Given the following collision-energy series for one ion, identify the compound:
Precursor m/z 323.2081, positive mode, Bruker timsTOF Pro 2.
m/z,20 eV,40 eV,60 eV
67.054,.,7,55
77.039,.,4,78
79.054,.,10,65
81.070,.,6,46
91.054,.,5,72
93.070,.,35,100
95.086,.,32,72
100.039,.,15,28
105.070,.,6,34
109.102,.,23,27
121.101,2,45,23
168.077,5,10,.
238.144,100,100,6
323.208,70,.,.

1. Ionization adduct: [M+H]+
2. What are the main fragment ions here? 168.077 C7H10N3O2+, 121.101 C9H13+, 109.102 C8H13+, 105.070 C8H9+, 95.086 C7H11+, 93.070 C7H9+, 91.054 C7H7+, 81.070 C6H9+
3. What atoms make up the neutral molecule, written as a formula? C16H26N4O3
4. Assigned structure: CC1N(C(=O)CCc2nc(N(C)C)no2)CCC12CCOCC2
5. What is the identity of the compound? 3-[3-(dimethylamino)-1,2,4-oxadiazol-5-yl]-1-{1-methyl-8-oxa-2-azaspiro[4.5]decan-2-yl}propan-1-one
